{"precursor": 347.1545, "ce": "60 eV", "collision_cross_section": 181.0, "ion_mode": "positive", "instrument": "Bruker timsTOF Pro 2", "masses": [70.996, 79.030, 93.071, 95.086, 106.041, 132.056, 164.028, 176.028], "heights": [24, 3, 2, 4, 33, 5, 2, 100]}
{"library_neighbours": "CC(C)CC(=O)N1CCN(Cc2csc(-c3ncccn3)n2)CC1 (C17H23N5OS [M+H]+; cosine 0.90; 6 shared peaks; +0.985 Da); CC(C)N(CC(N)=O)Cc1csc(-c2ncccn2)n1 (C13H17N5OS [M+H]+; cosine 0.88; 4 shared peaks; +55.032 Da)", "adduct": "[M+H]+", "formula": "C17H22N4O2S", "fragments": "176.028 C8H6N3S+, 95.086 C7H11+", "smiles": "COC(=O)C1(NCc2csc(-c3ncccn3)n2)CCC(C)CC1"}
